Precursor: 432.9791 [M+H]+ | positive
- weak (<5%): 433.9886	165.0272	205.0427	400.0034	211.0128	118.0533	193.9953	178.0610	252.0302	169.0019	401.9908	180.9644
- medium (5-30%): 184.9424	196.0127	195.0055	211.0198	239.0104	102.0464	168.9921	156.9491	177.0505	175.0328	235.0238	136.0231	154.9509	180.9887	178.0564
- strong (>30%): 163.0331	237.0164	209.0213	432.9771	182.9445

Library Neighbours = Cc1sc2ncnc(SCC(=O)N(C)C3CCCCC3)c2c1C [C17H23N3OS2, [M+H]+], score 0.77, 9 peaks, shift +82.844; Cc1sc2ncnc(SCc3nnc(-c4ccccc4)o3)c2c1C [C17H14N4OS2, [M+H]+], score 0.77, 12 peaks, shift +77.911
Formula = C17H13BrN4OS2
Smiles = Cc1sc2ncnc(SCc3nnc(-c4ccccc4Br)o3)c2c1C
Instrument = Bruker timsTOF Pro 2
Collision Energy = 20/40/60 eV combined
Ccs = 191.6
